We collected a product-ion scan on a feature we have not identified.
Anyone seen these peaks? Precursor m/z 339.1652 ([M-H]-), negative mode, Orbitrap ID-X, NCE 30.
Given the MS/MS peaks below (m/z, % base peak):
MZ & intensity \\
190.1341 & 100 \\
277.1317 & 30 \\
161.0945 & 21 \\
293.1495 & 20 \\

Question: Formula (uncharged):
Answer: C19H24N4S
Question: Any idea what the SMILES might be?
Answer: c1ccc(C)cc1NC(=S)NN=Cc1ccc(N(CC)CC)cc1
